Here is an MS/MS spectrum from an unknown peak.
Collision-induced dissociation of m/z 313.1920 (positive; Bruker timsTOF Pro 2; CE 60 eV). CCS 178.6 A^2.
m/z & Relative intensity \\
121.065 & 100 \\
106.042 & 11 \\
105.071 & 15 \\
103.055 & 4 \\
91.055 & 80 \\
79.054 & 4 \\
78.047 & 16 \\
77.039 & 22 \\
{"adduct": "[M+H]+", "formula": "C19H24N2O2", "smiles": "C(C)(NC(=O)CN(C)Cc1cccc(OC)c1)c1ccccc1"}
